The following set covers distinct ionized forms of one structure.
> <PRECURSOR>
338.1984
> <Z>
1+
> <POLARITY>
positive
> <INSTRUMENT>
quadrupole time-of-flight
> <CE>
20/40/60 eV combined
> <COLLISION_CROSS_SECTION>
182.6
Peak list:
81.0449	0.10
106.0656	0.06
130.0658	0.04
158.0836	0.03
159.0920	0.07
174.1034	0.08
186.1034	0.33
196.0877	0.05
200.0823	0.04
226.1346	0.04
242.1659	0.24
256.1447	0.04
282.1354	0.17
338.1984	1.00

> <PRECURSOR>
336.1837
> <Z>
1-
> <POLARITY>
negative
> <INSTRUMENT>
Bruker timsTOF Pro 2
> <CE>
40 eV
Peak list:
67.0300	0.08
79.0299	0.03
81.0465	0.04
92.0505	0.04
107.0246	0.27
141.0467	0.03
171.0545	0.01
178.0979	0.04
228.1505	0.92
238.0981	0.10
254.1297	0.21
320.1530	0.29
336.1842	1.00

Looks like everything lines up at 337.1911 from 338.1984 as [M+H]+, 337.1910 from 336.1837 as [M-H]- neutral.
formula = C19H23N5O
fragments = from the [M+H]+ precursor, 282.1354 C15H16N5O+; 242.1659 C15H20N3+; 186.1034 C11H12N3+; 174.1034 C10H12N3+; 81.0449 C4H5N2+
smiles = n1c(C(C)(C)C)c(C)c(NC(=O)Cn2cccn2)n1-c1ccccc1
